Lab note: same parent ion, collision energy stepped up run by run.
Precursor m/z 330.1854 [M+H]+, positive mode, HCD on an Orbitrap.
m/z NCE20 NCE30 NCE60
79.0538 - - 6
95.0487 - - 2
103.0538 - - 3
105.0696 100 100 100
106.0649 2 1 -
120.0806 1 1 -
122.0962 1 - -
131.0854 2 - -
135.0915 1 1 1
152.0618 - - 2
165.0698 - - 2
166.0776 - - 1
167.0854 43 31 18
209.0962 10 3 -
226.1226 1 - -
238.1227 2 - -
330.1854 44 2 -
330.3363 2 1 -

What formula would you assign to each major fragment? 209.0962 C15H13O+; 167.0854 C13H11+; 105.0696 C8H9+
Candidate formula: C23H23NO
Proposed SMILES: Cc1ccc(CNC(=O)CC(c2ccccc2)c2ccccc2)cc1
